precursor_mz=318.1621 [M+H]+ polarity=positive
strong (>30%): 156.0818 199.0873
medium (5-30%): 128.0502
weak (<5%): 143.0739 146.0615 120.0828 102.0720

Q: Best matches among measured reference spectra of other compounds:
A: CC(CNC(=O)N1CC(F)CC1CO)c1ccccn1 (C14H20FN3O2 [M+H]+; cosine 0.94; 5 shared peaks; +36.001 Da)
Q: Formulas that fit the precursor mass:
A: C15H25FNO3P (-2.5 ppm), C17H20FN3O2 (+2.7 ppm), C17H23N3OS (-4.3 ppm); 31 CHNOPSFCl formulas within 10 ppm
Q: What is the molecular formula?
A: C17H20FN3O2
Q: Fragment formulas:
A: 156.0818 C8H11FNO+; 143.0739 C7H10FNO+; 128.0502 C6H7FNO+
Q: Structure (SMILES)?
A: O=C(NCCc1ccc2ccccc2n1)N1CC(F)CC1CO
Q: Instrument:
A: Bruker timsTOF Pro 2
Q: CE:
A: 40 eV
Q: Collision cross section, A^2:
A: 173.9
